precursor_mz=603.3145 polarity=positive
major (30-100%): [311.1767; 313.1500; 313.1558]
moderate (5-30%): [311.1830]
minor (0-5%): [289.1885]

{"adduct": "[2M+Na]+", "formula": "C16H22N2O3", "instrument": "Bruker timsTOF Pro 2", "collision_energy": "20 eV", "ccs": "249.0"}
